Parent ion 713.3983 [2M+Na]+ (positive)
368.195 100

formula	C19H27N3O3
fragments	368.195 C19H27N3NaO3+
rdbe	8
instrument	Bruker timsTOF Pro 2
collision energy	40 eV
ccs	269.9
